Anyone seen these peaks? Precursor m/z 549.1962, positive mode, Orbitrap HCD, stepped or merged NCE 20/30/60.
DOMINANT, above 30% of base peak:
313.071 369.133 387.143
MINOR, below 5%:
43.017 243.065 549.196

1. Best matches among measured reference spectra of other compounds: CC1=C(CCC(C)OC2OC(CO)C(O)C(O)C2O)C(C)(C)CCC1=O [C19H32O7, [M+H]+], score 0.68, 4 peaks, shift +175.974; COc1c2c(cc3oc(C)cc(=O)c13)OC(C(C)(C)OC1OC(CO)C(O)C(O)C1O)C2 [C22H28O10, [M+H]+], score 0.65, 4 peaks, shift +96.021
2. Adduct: [M+H]+
3. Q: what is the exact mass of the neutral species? 548.1894
4. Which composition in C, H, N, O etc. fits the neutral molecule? C27H32O12
5. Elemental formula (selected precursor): C27H33O12+
6. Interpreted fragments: 387.143 C21H23O7+, 369.133 C21H21O6+, 313.071 C17H13O6+
7. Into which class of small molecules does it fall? Phenylpropanoids and polyketides > Flavonoids
8. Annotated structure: COc1ccc(-c2oc3c(CCC(C)(C)O)c(OC4OC(CO)C(O)C(O)C4O)cc(O)c3c(=O)c2O)cc1
9. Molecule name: Maohuoside A
